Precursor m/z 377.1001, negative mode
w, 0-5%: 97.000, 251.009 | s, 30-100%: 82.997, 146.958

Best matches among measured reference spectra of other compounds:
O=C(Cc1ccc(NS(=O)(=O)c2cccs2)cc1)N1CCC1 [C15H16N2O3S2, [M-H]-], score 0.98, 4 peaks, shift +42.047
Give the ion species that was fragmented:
[M-H]-
Candidate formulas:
C18H22N2O3S2 (+0.5 ppm), C26H18OS (-1.2 ppm), C16H23ClO8 (-2.0 ppm), C15H15FN6O5 (-3.8 ppm); 149 CHNOPSFCl formulas within 10 ppm
Give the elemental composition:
C18H22N2O3S2
Which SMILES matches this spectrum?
C=C(C)CN(CC)C(=O)Cc1ccc(NS(=O)(=O)c2cccs2)cc1
Which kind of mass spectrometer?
Bruker timsTOF Pro 2
Collision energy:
60 eV
Collision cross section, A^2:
189.8
